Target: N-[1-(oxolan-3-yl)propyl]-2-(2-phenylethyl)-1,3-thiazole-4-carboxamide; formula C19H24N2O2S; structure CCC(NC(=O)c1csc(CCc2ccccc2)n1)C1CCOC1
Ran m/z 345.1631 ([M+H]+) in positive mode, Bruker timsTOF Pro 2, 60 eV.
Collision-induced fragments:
216.0488 100 C12H10NOS+
162.0380 84
91.0545 56 C7H7+
147.0269 38
173.0300 35
124.9935 32 C5H3NOS+
154.0657 28
188.0535 23 C11H10NS+
130.0660 21
144.0815 20
155.0732 19
96.9983 19 C4H3NS+
115.0546 14
105.0702 13 C8H9+
128.0620 12
84.9746 10
156.0798 10
CCS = 180.7
